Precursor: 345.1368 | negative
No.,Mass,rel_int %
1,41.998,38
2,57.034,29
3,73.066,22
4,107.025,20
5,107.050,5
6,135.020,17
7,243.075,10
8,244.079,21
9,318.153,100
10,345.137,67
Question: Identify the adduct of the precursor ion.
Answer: [M+Cl]-
Question: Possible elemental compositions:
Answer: C9H20F2N8O2 (-1.1 ppm), C19H22N2O2 (-2.4 ppm), C12H19FN8O (+2.6 ppm); 12 CHNOPSFCl formulas within 5 ppm
Question: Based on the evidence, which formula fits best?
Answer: C19H22N2O2
Question: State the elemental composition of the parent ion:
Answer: C19H22ClN2O2-
Question: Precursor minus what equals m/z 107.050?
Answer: C12H15ClN2O
Question: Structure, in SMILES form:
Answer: Cc1cccc(C(=O)NCC(C)NC(=O)c2cccc(C)c2)c1
Question: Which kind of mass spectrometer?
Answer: Orbitrap ID-X, MSn scans merged into one pseudo-MS2
Question: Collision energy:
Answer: merged NCE 15/20/40/60
